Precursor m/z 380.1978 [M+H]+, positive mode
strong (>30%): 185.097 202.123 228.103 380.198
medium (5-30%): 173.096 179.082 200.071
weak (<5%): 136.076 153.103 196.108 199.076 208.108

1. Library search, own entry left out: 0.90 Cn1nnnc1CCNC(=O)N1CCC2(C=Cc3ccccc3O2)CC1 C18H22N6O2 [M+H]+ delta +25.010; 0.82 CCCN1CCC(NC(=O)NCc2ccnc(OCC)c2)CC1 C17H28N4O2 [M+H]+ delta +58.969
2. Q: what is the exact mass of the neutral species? 379.1896
3. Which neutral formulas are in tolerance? C22H25N3O3 (+2.5 ppm), C12H23F6N7 (-3.7 ppm), C19H26F5NO (-7.7 ppm), C10H22F5N9O (+10.0 ppm); 56 CHNOPSFCl formulas within 10 ppm
4. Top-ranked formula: C22H25N3O3
5. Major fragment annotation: 228.103 C14H14NO2+; 208.108 C10H14N3O2+; 202.123 C13H16NO+; 200.071 C12H10NO2+; 185.097 C13H13O+; 179.082 C9H11N2O2+; 173.096 C12H13O+; 153.103 C8H13N2O+
6. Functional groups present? methoxy, urea, benzene ring, pyridine, piperidine
7. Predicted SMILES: O(C)c1ncccc1CCNC(=O)N1CCC2(C=Cc3ccccc3O2)CC1
8. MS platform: Bruker timsTOF Pro 2
9. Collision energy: 20 eV
10. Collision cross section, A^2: 194.9
